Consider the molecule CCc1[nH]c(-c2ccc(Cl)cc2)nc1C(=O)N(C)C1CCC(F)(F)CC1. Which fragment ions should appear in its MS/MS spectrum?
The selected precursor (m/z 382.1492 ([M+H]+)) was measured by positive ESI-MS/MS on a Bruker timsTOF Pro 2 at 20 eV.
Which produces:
{150.109, 8} (C7H14F2N+)
{233.048, 100} (C12H10ClN2O+)
{251.059, 5}
{264.090, 5} (C13H15ClN3O+)
{382.150, 43} (C19H23ClF2N3O+)
CCS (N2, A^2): 199.3
